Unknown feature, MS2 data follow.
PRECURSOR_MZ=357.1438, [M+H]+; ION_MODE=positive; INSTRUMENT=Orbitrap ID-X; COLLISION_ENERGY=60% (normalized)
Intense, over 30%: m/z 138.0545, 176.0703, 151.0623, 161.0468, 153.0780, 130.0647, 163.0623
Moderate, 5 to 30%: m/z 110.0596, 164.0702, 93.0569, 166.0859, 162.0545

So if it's [M+H]+, the molecule itself is 357.1438 - 1.0073 = 356.1365 Da.
38 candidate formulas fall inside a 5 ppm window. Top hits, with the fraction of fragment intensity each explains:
C14H21ClN6O3 +0.4 ppm, 100%
C13H21N6O4P +0.9 ppm, 100%
C19H20N2O5 -2.0 ppm, 100%
C12H17FN8O4 +2.4 ppm, 100%
C12H20N8O3S -3.9 ppm, 100%
Parsimony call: C19H20N2O5 (-2.0 ppm, RDBE 11) beats C14H21ClN6O3, which covers the fragments equally but needs more heteroatom kinds.
Interpreting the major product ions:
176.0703 C10H10NO2+, loss of C9H11NO3
161.0468 C9H7NO2+, loss of C10H14NO3
153.0780 C8H11NO2+, loss of C11H10NO3
151.0623 C8H9NO2+, loss of C11H12NO3
138.0545 C7H8NO2+, loss of C12H13NO3
Fragmentation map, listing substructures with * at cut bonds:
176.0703 *COc1cccc2c1CCNC2=O
161.0468 *Oc1cccc2c1CCNC2=O
153.0780 *Nc1ccc(OC)cc1OC
151.0623 *Nc1ccc(OC)cc1OC
Spectrum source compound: COc1ccc(NC(=O)COc2cccc3c2CCNC3=O)c(OC)c1, C19H20N2O5.
